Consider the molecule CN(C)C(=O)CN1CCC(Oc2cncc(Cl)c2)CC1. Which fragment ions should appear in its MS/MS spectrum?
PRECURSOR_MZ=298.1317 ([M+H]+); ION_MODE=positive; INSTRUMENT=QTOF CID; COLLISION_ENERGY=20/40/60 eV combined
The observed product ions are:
96.0815 55 C6H10N+
111.9954 7 C5H3ClN+
130.0059 11 C5H5ClNO+
167.0137 13
169.1340 73 C9H17N2O+
182.0372 23 C9H9ClNO+
225.0795 100 C11H14ClN2O+
298.1323 52 C14H21ClN3O2+
CCS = 176.9
